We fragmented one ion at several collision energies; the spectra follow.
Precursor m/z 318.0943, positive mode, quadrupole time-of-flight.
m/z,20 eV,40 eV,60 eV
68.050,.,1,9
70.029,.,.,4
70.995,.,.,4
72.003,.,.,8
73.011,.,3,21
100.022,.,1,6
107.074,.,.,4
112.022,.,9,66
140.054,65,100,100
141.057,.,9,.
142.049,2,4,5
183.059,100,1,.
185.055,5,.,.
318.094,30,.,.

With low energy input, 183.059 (C8H11N2OS+) is the prominent product ion; with high energy input, 140.054 (C7H10NS+) is.
{"adduct": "[M+H]+", "fragments": "183.059 C8H11N2OS+, 140.054 C7H10NS+, 112.022 C5H6NS+, 73.011 C3H5S+", "formula": "C12H19N3O3S2", "smiles": "CCC(NC(=O)N1CCS(=O)(=O)CC1)c1nc(C)cs1"}
